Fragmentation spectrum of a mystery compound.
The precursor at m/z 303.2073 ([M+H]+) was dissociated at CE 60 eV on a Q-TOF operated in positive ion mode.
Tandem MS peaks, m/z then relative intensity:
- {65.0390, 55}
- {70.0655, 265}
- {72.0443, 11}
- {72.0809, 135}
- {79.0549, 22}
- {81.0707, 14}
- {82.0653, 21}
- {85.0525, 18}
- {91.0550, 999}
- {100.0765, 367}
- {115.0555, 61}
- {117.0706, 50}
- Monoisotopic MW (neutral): 302.1994
- Give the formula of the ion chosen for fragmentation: C18H27N2O2+
- m/z 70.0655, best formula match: C4H8N+
- The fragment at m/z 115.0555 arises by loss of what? C9H20N2O2
- Based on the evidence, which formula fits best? C18H26N2O2
- Proposed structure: CN1CCOC(C(=O)NCC2(Cc3ccccc3)CCC2)C1
